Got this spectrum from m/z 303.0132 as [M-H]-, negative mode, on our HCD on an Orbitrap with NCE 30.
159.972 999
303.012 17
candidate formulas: C12H14Cl2N2OS (+0.3 ppm), C18H8O3S (+3.5 ppm), C9H13N4O2PS2 (-4.2 ppm), C8H6F2N6O3S (+4.8 ppm); 40 CHNOPSFCl formulas within 5 ppm
formula: C12H14Cl2N2OS
smiles: S=C(NCC1CCCO1)Nc1ccc(Cl)c(Cl)c1
